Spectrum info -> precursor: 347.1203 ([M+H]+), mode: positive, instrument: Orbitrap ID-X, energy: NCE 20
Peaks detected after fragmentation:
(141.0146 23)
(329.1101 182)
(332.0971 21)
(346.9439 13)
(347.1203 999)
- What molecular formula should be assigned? C18H16F2N2O3
- Identify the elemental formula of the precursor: C18H17F2N2O3+
- Which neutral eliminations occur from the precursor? H2O (water) to 329.1101
- 2D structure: COc1ccc(NC(=O)c2c(F)cccc2F)cc1N1CCCC1=O
- Identified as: 2,6-difluoro-N-[4-methoxy-3-(2-oxopyrrolidin-1-yl)phenyl]benzamide
